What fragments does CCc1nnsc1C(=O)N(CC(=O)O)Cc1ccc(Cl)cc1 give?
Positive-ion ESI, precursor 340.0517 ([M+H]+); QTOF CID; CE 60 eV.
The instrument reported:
89.0389 10
115.0337 6
125.0159 100
128.0665 4
141.0108 5
158.0410 5
Collision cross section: 174.3
